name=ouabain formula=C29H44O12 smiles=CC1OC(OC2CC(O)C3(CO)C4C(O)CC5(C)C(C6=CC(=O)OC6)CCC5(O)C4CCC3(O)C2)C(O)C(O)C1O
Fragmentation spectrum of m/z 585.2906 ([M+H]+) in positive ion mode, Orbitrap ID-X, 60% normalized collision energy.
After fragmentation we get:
S above 30% of base peak: [71.049,85.028,129.070,131.085,141.070,143.085,157.101]
M 5-30%: [83.049,91.054,105.070,117.070,119.085,145.101,159.080,159.117,169.101]
